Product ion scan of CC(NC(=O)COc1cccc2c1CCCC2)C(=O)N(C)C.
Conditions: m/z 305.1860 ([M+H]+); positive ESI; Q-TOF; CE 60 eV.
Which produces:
strong (>30%): 91.0547 [C7H7+] 121.0652 [C8H9O+] 129.0701 [C10H9+] 131.0495 [C9H7O+] 146.0730 [C10H10O+] 161.0967 [C11H13O+]
medium (5-30%): 103.0548 [C8H7+] 105.0706 [C8H9+] 107.0497 [C7H7O+] 115.0551 [C9H7+] 116.0621 [C9H8+] 119.0493 [C8H7O+] 128.0627 [C10H8+] 130.0772 [C10H10+] 131.0860 [C10H11+] 145.0651 [C10H9O+]
